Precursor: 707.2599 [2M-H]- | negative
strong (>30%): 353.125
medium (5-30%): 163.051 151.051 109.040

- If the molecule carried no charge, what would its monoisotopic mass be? 354.1328
- Determine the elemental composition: C18H18N4O4
- Fragment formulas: 353.125 C18H17N4O4-; 151.051 C7H7N2O2-; 109.040 C5H5N2O-
- Functional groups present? amide, methoxy, benzene ring, pyridine
- Give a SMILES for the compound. COc1ccc(-c2noc(CCCC(=O)Nc3ccncc3O)n2)cc1
- MS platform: Bruker timsTOF Pro 2
- Energy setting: 40 eV
- CCS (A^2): 249.4
